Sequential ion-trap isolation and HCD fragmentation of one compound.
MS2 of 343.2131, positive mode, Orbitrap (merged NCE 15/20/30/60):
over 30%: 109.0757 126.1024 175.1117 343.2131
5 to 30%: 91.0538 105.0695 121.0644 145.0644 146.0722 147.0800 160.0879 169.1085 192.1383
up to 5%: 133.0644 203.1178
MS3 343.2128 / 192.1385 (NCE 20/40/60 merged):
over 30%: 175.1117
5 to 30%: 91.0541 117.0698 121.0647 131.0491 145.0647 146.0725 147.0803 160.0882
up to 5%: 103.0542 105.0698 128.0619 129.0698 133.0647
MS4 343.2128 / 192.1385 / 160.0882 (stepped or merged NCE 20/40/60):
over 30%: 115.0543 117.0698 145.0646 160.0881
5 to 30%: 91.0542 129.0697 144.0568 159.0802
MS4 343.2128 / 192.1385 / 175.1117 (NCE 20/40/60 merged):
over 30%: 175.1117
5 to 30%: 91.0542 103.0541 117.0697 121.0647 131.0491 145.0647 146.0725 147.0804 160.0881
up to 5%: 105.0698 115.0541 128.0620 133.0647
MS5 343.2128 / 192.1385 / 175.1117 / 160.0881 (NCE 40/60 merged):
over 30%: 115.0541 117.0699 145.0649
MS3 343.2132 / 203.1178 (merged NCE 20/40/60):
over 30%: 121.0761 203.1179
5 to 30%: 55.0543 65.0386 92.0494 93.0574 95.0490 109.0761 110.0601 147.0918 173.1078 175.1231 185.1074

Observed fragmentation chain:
C19H27N4O2+, minus C7H9N3O gives C12H18NO+, minus CH6N gives C11H12O+
C19H27N4O2+, minus C7H9N3O gives C12H18NO+, minus H3N gives C12H15O+, minus CH3 gives C11H12O+
C19H27N4O2+, minus C7H12N2O gives C12H15N2O+
Adduct: [M+H]+
Formula: C19H26N4O2
Name: 1-{1-methoxy-6,7,8,9-tetrahydro-5H-benzo[7]annulen-6-yl}-3-[2-(1-methyl-1H-pyrazol-4-yl)ethyl]urea
Smiles: COc1cccc2c1CCCC(NC(=O)NCCc1cnn(C)c1)C2
